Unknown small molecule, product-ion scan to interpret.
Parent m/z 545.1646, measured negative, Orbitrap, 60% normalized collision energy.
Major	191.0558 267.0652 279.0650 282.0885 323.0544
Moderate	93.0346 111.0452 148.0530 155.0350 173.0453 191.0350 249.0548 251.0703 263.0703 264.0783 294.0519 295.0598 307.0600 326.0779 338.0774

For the [M-H]- case the neutral comes to 545.1646 + 1.0073 = 546.1719 Da.
There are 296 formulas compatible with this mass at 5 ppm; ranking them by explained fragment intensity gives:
C24H30N6O5S2 -0.1 ppm, 100%
C28H30F3N2O2PS +0.2 ppm, 100%
C21H26ClF3N8O4 +0.2 ppm, 100%
C20H26F3N8O5P +0.5 ppm, 100%
C27H30O12 -3.4 ppm, 100%
Candidate C27H30O12 preferred (-3.4 ppm, RDBE 13); candidates such as C24H30N6O5S2 achieve the same coverage only with more heteroatom kinds.
Annotated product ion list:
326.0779 C18H14O6-, loss of C9H15O6
295.0598 C17H11O5-, loss of C10H18O7
282.0885 C17H14O4-, loss of C10H15O8
279.0650 C17H11O4-, loss of C10H18O8
267.0652 C16H11O4-, loss of C11H18O8
251.0703 C16H11O3-, loss of C11H18O9
191.0558 C7H11O6-, loss of C20H18O6; quinate
111.0452 C6H7O2-, loss of C21H22O10
93.0346 C6H5O-, loss of C21H24O11
Give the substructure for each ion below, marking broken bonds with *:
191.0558 *OC1CC(O)(C(=O)O)CC(O)C1O
111.0452 *Oc1cc(*)ccc1O
93.0346 *c1ccc(O)c(*)c1
Structure: COc1cc(C2Oc3c(OC)cc(C=CC(=O)OC4CC(O)(C(=O)O)CC(O)C4O)cc3C2CO)ccc1O (C27H30O12).
So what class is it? Phenylpropanoids and polyketides / 2-arylbenzofuran flavonoids
